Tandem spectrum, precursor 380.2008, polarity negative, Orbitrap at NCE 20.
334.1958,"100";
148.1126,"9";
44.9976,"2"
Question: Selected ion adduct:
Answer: [M+HCOO]-
Question: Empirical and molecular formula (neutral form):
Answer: C18H29N3OS
Question: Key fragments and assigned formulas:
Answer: 334.1958 C18H28N3OS-; 148.1126 C10H14N-
Question: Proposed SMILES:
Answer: CCCCc1ccc(NC(=S)NCCCN2CCOCC2)cc1
